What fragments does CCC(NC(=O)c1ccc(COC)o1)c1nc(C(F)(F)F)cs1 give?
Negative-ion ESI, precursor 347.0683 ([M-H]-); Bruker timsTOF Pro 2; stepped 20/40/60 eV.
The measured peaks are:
81.976 78
124.967 2
131.973 25
151.979 100
235.016 16
318.030 3
347.069 52
CCS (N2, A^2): 179.3
